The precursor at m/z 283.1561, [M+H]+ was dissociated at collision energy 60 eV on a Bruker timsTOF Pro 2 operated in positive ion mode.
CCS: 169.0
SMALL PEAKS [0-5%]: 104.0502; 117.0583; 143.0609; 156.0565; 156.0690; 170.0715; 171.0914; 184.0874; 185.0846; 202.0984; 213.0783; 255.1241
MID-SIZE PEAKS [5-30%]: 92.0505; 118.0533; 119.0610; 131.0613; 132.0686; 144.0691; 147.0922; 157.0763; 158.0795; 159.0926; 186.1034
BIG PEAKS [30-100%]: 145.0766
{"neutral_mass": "282.1481", "precursor_ion": "C16H19N4O+", "fragments": "159.0926 C10H11N2+, 157.0763 C10H9N2+, 145.0766 C9H9N2+", "formula": "C16H18N4O", "rdbe": "10", "groups": "benzene ring; imidazole", "smiles": "CCc1nc2ccccc2n1Cc1noc(C2CCC2)n1"}
